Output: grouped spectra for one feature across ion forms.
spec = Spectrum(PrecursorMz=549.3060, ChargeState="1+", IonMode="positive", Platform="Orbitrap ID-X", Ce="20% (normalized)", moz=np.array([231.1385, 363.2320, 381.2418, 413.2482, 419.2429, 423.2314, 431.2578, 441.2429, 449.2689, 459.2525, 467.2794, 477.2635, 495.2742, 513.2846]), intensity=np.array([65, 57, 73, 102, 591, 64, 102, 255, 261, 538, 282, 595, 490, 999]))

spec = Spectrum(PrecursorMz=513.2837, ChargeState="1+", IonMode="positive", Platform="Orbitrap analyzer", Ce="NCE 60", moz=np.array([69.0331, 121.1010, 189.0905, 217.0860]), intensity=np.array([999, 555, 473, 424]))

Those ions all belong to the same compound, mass 548.2987 from 549.3060 as [M+H]+; 548.2976 from 513.2837 as [M+H-2H2O]+.
formula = C30H44O9
fragments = from the [M+H-2H2O]+ precursor, 217.0860 C13H13O3+, 189.0905 C12H13O2+, 121.1010 C9H13+, 69.0331 C4H5O+
class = Lipids and lipid-like molecules / Prenol lipids
np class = Terpenoids; Triterpenoids
name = 20-Hydroxylganoderic acid G
smiles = CC(CC(=O)CC(C)(O)C1CC(=O)C2(C)C3=C(C(=O)C(O)C12C)C1(C)CCC(O)C(C)(C)C1CC3O)C(=O)O
